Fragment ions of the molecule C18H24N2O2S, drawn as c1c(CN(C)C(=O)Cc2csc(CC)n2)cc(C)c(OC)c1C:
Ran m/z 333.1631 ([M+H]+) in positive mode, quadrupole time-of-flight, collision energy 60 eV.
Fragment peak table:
[
149.096(100) <C10H13O+>
105.070(85) <C8H9+>
91.054(61) <C7H7+>
134.073(50) <C9H10O+>
79.054(29)
77.038(22) <C6H5+>
103.054(20) <C8H7+>
133.065(19) <C9H9O+>
119.085(6) <C9H11+>
115.054(4) <C9H7+>
119.049(3) <C8H7O+>
117.070(3) <C9H9+>
93.070(2) <C7H9+>
]
